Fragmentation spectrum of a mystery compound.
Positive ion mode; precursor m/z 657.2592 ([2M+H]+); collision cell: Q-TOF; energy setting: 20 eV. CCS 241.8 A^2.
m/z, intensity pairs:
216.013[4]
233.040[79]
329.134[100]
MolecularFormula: C15H21FN2O3S. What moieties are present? amide, sulfonamide, benzene ring, aryl fluoride. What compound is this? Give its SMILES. CC(=O)Nc1cc(S(=O)(=O)NC2CCC(C)CC2)ccc1F.
